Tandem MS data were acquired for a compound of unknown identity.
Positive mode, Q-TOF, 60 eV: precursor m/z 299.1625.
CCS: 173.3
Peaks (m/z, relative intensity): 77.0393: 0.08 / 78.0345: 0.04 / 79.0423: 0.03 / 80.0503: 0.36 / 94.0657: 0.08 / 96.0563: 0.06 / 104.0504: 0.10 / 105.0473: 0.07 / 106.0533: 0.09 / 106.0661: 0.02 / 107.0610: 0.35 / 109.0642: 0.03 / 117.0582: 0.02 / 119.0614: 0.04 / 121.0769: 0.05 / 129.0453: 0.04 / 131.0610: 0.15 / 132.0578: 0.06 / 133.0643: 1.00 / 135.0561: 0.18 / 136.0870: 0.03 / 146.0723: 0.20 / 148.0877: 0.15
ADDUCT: [M+H]+
FORMULA: C15H18N6O
GROUPS: amide, aniline nitrogen, pyrrolidine, pyrimidine
SMILES: Cc1ncc(C(=O)N2CCCC2c2ccc(N)nn2)c(C)n1
